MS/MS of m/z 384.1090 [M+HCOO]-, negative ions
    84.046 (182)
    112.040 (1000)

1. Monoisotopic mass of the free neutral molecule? 339.1098
2. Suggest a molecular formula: C14H18ClN5O3
3. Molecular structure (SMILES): CNC(=O)C1CC(=O)N(C2CN(C(=O)c3c(Cl)cnn3C)C2)C1
4. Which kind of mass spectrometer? Bruker timsTOF Pro 2
5. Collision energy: 40 eV
6. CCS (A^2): 185.6
